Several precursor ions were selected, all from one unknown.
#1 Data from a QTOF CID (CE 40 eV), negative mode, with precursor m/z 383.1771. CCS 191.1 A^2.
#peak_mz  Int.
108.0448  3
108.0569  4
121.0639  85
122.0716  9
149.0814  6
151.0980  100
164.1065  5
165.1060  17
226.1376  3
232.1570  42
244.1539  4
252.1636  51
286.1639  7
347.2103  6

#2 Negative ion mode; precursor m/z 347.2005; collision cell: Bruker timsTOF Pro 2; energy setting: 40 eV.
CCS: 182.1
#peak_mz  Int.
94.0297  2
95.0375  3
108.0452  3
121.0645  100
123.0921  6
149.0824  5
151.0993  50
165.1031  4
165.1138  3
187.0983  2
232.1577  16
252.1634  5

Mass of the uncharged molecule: 348.2077 from 383.1771 as [M+Cl]-; 348.2078 from 347.2005 as [M-H]-.
formula: C17H25FN6O
fragments: from the [M-H]- precursor, 252.1634 C12H19FN5-, 165.1031 C9H13N2O-, 151.0993 C7H11N4-, 149.0824 C7H9N4-, 123.0921 C7H11N2-
smiles: Cc1cc(CN2CC(F)CC2CN(C)Cc2nc(C3CC3)n[nH]2)on1
